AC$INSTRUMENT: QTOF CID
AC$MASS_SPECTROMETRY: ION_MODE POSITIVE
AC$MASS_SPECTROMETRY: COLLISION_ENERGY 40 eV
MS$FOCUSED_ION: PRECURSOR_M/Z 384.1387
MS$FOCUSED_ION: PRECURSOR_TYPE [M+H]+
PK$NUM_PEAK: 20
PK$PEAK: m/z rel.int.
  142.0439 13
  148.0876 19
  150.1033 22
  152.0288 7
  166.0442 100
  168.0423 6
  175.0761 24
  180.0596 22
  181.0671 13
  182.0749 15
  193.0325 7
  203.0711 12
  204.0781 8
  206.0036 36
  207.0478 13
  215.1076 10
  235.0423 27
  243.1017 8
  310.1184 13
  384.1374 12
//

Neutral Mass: 383.1304
Formula: C20H21N3O3S
Groups: phenol; thioether; benzene ring
Smiles: CCc1cc2c(CSc3nnc(C4CC4)n3C3CC3)cc(=O)oc2cc1O
